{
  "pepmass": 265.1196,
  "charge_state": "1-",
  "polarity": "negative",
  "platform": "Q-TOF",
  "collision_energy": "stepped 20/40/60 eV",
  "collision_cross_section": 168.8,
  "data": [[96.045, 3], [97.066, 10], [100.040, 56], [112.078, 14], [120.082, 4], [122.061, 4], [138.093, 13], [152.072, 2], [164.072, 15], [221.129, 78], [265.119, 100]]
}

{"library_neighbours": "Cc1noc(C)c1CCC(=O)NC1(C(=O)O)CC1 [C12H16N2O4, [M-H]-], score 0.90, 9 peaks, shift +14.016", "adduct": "[M-H]-", "neutral_mass": "266.1267", "candidate_formulas": "C13H18N2O4 (+0.8 ppm), C10H19FN2O5 (-3.5 ppm), C16H17F3 (-5.1 ppm), C11H23O5P (-5.4 ppm), C13H18F4O (-9.4 ppm); 16 CHNOPSFCl formulas within 10 ppm", "formula": "C13H18N2O4", "neutral_losses": "CO2 (carbon dioxide) to 221.129", "smiles": "Cc1noc(C)c1CC(C)C(=O)NC1(C(=O)O)CC1"}
